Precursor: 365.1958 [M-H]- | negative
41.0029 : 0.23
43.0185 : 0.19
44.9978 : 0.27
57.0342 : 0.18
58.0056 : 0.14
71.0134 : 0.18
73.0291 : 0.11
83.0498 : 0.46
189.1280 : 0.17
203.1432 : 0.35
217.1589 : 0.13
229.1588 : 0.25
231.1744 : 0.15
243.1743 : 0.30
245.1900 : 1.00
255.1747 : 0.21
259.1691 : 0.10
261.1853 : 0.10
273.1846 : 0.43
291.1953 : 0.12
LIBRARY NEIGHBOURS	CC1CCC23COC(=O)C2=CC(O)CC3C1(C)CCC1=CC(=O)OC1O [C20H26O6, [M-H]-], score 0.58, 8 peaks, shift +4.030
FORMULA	C20H30O6
CLASS	Furanones
NAME	challenge-230
SMILES	CC1CCC2(C)C(CC(O)C(O)C23CO3)C1(C)CCC1=CC(O)OC1=O
INSTRUMENT	Orbitrap ID-X
COLLISION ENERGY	45% (normalized)
